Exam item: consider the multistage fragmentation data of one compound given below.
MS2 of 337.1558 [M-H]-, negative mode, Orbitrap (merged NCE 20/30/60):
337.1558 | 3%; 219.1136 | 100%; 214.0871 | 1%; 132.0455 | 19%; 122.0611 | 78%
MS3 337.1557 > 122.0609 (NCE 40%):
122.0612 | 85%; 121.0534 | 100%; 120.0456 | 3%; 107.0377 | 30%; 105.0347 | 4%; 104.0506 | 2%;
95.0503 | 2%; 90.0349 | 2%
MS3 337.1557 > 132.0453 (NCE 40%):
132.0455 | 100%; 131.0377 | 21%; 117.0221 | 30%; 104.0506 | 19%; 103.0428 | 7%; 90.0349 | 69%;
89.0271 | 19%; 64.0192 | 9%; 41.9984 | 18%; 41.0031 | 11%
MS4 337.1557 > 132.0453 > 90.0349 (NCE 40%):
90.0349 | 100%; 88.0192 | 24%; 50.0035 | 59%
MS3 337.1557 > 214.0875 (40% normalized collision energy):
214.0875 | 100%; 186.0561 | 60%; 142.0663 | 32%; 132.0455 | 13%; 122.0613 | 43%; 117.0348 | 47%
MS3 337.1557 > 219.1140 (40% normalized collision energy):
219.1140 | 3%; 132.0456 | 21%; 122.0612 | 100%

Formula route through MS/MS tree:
C20H21N2O3- -(C13H13NO2)-> C7H8NO-
C20H21N2O3- -(C12H15NO2)-> C8H6NO- -(C2H2O)-> C6H4N-
C20H21N2O3- -(C7H9NO)-> C13H12NO2-
C20H21N2O3- -(C8H6O)-> C12H15N2O2-
Determine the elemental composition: C20H22N2O3. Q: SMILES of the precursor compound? Cc1ccc(NC(=O)C2CCCN2C(=O)Cc2ccccc2)c(O)c1.
